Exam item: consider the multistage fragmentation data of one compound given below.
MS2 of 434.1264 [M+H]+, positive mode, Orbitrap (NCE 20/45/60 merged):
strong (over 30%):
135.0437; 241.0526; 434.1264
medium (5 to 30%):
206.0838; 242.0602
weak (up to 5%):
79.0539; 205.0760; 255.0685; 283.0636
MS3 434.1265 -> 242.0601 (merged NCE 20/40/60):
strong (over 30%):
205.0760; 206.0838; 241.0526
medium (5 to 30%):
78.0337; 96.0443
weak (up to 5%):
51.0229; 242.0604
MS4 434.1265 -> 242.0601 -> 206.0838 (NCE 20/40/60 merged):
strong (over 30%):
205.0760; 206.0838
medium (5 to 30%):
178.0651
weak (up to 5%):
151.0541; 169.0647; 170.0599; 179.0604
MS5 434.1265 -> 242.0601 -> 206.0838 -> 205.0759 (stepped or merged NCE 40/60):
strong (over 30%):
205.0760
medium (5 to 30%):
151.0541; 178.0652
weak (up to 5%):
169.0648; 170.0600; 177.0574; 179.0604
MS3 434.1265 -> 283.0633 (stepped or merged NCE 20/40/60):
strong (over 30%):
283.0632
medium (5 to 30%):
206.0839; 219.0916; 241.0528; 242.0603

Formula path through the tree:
C24H21ClN3O3+ -(C8H9NO2)-> C16H12ClN2O+
Formula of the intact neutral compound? C24H20ClN3O3
Compound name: N-[(2H-1,3-BENZODIOXOL-5-YL)METHYL]-3-[2-(4-CHLOROPHENYL)IMIDAZO[1,2-A]PYRIDIN-3-YL]PROPANAMIDE
Suggested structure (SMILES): c1cc2c(cc1CNC(=O)CCc1c(-c3ccc(Cl)cc3)nc3ccccn13)OCO2
